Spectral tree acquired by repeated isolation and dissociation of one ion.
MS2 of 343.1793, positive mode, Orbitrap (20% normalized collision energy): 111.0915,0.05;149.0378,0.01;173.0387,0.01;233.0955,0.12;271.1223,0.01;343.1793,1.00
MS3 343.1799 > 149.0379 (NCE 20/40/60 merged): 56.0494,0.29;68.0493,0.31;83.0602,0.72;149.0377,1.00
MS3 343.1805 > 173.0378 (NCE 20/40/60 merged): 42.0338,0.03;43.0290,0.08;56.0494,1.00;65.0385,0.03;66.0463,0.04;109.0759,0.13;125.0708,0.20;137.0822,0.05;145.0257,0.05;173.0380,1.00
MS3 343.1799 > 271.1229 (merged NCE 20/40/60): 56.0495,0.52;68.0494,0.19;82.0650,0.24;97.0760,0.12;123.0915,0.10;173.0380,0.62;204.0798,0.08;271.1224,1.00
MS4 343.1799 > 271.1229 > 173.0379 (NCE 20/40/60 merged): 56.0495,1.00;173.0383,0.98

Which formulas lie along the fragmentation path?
C15H27N4O3S+ -(C11H18N2O)-> C4H9N2O2S+
C15H27N4O3S+ -(C9H18N2O)-> C6H9N2O2S+
C15H27N4O3S+ -(C4H8O)-> C11H19N4O2S+ -(C5H10N2)-> C6H9N2O2S+
ADDUCT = [M+H]+
FORMULA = C15H26N4O3S
SMILES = Cc1nn(C)c(C)c1S(=O)(=O)NC1CCN(C2CCOCC2)C1
